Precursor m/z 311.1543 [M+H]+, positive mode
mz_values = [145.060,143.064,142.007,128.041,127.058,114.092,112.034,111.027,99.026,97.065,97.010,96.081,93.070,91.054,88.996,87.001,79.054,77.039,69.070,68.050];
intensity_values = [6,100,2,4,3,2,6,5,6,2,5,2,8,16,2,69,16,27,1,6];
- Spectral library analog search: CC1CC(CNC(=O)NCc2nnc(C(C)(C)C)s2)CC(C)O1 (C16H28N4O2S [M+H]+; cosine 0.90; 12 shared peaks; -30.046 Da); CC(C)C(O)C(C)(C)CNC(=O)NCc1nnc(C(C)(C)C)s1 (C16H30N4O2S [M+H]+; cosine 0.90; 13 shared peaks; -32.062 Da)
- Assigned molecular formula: C14H22N4O2S
- Anyone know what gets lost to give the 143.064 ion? C8H12N2O2
- Molecular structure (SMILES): C1(NC(=O)NCc2nnc(C(C)(C)C)s2)CC2CCC1O2
- Instrument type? Bruker timsTOF Pro 2
- CE: 60 eV
- Collision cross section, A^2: 176.6
